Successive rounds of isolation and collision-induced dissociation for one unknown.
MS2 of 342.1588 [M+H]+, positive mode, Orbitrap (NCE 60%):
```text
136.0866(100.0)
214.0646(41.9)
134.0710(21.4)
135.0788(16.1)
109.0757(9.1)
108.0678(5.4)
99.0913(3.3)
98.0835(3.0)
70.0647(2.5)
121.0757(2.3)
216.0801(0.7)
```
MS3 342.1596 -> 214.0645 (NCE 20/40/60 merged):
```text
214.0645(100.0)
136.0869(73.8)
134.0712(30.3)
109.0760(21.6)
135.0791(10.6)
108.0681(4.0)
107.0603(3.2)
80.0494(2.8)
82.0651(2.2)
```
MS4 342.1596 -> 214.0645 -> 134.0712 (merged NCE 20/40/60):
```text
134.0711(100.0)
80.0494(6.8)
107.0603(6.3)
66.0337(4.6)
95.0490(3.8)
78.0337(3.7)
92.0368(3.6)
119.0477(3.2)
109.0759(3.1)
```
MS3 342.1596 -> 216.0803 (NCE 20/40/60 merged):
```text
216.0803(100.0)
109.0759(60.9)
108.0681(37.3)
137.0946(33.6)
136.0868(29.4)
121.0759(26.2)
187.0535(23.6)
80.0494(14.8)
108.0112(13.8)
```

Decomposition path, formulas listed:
C14H24N5O3S+ -(C6H12N2O)-> C8H12N3O2S+ -(CH4O2S)-> C7H8N3+
C14H24N5O3S+ -(C6H10N2O)-> C8H14N3O2S+
1. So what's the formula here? C14H23N5O3S
2. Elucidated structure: CN1CCN(C(=O)C2c3cnn(C)c3CCN2S(C)(=O)=O)CC1
3. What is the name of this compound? 1-{5-methanesulfonyl-1-methyl-1H,4H,5H,6H,7H-pyrazolo[4,3-c]pyridine-4-carbonyl}-4-methylpiperazine
